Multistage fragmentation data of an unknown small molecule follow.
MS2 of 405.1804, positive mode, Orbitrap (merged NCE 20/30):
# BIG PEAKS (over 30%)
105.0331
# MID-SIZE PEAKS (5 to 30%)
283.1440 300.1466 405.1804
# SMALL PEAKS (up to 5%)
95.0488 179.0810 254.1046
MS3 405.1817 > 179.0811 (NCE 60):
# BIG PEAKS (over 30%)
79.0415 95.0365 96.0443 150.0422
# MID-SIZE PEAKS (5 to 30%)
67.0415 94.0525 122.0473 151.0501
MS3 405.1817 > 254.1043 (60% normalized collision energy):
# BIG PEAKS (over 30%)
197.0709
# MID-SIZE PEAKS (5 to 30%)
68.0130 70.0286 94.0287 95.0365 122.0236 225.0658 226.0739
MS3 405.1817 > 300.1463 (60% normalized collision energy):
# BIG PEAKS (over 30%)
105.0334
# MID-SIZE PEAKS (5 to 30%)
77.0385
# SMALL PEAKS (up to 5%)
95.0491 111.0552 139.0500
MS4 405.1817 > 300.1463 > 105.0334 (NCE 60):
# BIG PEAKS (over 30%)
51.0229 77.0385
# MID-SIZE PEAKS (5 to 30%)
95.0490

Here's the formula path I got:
C24H25N2O4+ -(C9H11O2)-> C15H14N2O2+
C24H25N2O4+ -(C7H5O)-> C17H20N2O3+ -(C10H15N2O2)-> C7H5O+
1. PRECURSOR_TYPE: [M+H]+
2. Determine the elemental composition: C24H24N2O4
3. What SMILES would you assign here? CCOc1cc(NC(=O)c2ccccc2)c(OCC)cc1NC(=O)c1ccccc1
